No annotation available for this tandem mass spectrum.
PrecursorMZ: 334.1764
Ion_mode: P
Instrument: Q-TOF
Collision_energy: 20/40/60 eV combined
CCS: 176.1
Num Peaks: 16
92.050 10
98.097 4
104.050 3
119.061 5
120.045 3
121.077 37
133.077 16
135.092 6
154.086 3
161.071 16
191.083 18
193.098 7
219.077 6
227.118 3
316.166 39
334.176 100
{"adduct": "[M+H]+", "formula": "C17H23N3O4", "smiles": "CN(CC1CC(O)C1)C(=O)C1OCC(=O)N(C)C1c1cccnc1"}
